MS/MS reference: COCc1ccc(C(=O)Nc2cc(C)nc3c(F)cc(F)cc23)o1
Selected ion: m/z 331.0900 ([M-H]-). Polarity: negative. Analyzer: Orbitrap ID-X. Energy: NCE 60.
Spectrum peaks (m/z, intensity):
	41.003 (6)
	41.998 (21)
	51.023 (20)
	79.018 (12)
	111.044 (100)
	193.057 (46)
	199.031 (24)
	219.037 (33)
